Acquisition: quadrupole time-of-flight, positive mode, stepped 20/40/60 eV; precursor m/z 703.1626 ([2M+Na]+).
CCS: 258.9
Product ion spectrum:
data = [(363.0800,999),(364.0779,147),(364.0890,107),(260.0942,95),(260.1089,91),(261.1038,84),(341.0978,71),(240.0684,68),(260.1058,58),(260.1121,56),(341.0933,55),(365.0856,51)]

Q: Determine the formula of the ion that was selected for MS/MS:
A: C36H32N4NaO6S2+
Q: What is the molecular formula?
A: C18H16N2O3S
Q: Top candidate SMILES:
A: Cc1ccc(NC(=O)c2ccc3ccccc3c2)cc1S(N)(=O)=O
